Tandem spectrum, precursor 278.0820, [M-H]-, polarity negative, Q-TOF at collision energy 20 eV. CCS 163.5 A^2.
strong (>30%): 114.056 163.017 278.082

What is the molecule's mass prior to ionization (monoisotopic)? 279.0882. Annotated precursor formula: C12H12F4NO2-. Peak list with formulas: 163.017 C7H3F4-; 114.056 C5H8NO2-. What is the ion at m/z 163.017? C7H3F4-. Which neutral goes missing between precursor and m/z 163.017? C5H9NO2. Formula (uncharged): C12H13F4NO2. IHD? 5. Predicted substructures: amide; alcohol; benzene ring; trifluoromethyl; aryl fluoride. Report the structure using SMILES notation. C(CC)(CO)NC(=O)c1ccc(F)cc1C(F)(F)F. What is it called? 4-fluoro-N-(1-hydroxybutan-2-yl)-2-(trifluoromethyl)benzamide.
